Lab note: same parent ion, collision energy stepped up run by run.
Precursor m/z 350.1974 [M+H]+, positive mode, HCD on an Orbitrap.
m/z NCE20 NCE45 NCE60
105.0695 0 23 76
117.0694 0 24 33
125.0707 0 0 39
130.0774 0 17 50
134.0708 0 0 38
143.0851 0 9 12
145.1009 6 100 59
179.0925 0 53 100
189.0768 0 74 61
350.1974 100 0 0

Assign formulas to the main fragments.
189.0768 C9H9N4O+, 145.1009 C11H13+, 143.0851 C11H11+, 130.0774 C10H10+, 117.0694 C9H9+, 105.0695 C8H9+
What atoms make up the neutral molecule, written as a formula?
C20H23N5O
Annotation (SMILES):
Cc1cc(C)n2nc(CC(=O)N3CCCC3c3ccccc3C)nc2n1
